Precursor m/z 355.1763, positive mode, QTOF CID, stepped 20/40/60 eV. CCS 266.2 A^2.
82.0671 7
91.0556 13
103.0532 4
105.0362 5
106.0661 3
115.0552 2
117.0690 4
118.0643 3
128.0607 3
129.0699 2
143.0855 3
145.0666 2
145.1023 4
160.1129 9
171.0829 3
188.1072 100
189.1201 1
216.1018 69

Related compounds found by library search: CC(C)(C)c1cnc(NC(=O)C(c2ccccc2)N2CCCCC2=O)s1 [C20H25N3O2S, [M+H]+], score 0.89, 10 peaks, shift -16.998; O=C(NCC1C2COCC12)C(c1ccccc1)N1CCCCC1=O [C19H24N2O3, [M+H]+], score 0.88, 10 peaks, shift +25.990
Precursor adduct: [M+H]+
Give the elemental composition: C19H22N4O3
Structure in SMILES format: C(=O)(Nc1cc(C(N)=O)n(C)c1)C(c1ccccc1)N1CCCCC1=O
Q: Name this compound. 1-methyl-4-[2-(2-oxopiperidin-1-yl)-2-phenylacetamido]-1H-pyrrole-2-carboxamide
